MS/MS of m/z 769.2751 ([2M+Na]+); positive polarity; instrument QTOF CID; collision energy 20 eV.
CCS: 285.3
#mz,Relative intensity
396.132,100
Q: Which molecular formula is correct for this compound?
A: C22H19N3O3
Q: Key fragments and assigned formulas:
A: 396.132 C22H19N3NaO3+
Q: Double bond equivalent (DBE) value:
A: 15
